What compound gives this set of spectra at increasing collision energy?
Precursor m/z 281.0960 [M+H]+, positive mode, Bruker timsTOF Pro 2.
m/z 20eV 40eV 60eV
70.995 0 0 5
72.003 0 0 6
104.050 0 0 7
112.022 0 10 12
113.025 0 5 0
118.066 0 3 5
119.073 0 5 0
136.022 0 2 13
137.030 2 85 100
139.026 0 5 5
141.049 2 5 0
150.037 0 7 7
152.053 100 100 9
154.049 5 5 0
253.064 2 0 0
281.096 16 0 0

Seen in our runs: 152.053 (C8H10NS+) tops the low-energy scan, 137.030 (C7H7NS+) tops the high-energy scan.
{"fragments": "152.053 C8H10NS+; 137.030 C7H7NS+; 136.022 C7H6NS+; 112.022 C5H6NS+", "formula": "C13H16N2O3S", "smiles": "O=C(NC1(c2nc(C)cs2)CCC1)C1CC1C(=O)O"}
